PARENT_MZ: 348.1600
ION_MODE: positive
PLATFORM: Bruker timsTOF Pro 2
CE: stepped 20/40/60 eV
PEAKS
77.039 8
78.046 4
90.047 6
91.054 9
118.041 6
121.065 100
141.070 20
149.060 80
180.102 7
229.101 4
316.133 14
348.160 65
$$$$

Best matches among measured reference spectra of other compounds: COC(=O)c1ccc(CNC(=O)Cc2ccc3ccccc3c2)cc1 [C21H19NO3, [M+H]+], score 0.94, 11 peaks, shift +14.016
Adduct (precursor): [M+H]+
So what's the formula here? C22H21NO3
What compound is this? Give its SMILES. c1cc2ccccc2cc1CC(=O)N(C)Cc1ccc(C(=O)OC)cc1
